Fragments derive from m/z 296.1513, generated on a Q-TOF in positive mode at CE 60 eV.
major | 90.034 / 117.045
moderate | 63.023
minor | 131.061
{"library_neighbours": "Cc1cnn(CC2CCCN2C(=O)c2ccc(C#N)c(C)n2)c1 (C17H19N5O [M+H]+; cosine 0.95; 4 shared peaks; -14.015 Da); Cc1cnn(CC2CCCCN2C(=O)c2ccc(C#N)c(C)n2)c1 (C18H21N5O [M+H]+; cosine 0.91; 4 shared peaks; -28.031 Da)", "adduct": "[M+H]+", "formula": "C16H17N5O", "fragments": "131.061 C8H7N2+; 117.045 C7H5N2+; 90.034 C6H4N+; 63.023 C5H3+", "smiles": "Cc1nc(C(=O)N2CCCC2Cn2cccn2)ccc1C#N"}
